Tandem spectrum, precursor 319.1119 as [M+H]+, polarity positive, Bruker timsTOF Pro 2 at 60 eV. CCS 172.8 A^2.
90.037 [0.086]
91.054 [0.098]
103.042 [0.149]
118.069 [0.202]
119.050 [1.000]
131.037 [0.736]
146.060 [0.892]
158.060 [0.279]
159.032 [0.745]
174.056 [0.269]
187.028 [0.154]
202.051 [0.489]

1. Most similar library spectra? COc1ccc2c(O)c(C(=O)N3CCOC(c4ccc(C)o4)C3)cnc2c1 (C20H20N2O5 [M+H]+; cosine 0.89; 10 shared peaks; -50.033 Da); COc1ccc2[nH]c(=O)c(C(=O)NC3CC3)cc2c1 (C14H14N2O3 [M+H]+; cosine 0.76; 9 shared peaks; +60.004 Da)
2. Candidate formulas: C11H13F3N6O2 (-1.8 ppm), C16H18N2O3S (+2.5 ppm), C9H18F3N4O3P (-7.0 ppm); 65 CHNOPSFCl formulas within 10 ppm
3. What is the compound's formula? C16H18N2O3S
4. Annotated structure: N1(C(=O)c2cnc3cc(OC)ccc3c2O)CCCSCC1
